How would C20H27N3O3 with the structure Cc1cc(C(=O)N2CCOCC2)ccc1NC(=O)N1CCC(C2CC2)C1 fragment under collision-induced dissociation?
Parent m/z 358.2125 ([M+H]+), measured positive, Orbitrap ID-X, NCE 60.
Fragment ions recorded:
55.0541:3.8 [C4H7+]
67.0540:5.8 [C5H7+]
70.0285:7.4 [C3H4NO+]
93.0697:2.1 [C7H9+]
95.0853:7.7 [C7H11+]
104.0492:10.0 [C7H6N+]
150.0547:2.9
160.0390:100.0 [C9H6NO2+]
165.0696:4.7
